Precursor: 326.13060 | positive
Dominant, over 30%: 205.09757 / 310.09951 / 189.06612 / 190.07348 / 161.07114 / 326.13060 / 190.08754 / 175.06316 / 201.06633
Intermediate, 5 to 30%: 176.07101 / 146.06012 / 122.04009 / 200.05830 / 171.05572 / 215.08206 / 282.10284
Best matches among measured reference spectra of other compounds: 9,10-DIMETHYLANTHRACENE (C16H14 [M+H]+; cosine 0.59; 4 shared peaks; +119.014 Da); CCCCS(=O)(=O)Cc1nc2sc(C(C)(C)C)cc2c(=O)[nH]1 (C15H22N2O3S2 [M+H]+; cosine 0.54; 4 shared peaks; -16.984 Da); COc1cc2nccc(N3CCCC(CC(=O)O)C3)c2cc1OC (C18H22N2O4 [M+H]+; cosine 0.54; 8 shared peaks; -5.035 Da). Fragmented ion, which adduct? [M+H]+. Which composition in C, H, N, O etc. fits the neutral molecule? C18H16FN3O2. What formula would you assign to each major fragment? 310.09951 C17H13FN3O2+; 201.06633 C11H9N2O2+; 200.05830 C11H8N2O2+. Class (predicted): Benzenoids > Phenol ethers > Anisoles. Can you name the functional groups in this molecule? methoxy; aniline nitrogen; benzene ring; pyrazole; aryl fluoride. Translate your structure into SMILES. COc1cc2c(cc1OC)-c1[nH]nc(Nc3cccc(F)c3)c1C2. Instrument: Orbitrap ID-X. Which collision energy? 45% (normalized).
